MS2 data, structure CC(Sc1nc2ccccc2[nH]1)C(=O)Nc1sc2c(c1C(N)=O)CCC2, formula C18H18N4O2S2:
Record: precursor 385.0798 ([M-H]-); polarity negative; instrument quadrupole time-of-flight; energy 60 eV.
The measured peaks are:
tall [above 30% of base peak]: m/z 149.0180, 117.0461
medium [5-30%]: m/z 111.0272, 148.0104
short [below 5%]: m/z 175.0332, 147.0565, 138.0373
CCS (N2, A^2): 195.2
